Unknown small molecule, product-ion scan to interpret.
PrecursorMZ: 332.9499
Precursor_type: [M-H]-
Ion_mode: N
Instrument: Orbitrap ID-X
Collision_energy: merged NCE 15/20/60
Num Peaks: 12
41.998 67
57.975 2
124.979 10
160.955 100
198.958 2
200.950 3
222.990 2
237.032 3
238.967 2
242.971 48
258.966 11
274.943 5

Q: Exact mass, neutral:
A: 333.9582
Q: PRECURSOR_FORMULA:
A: C11H7Cl2N2O4S-
Q: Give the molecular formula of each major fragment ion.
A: 274.943 C9H5Cl2N2O2S-; 242.971 C9H5Cl2N2O2-
Q: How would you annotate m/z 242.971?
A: C9H5Cl2N2O2-
Q: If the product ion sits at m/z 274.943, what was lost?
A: C2H2O2
Q: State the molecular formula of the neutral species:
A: C11H8Cl2N2O4S
Q: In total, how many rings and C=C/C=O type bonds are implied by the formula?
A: 8
Q: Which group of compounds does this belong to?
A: Benzene and substituted derivatives / Halobenzenes
Q: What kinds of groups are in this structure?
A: carboxylic acid, thioether, benzene ring, aryl chloride
Q: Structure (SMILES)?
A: O=C(O)CSc1nnc(COc2ccc(Cl)cc2Cl)o1
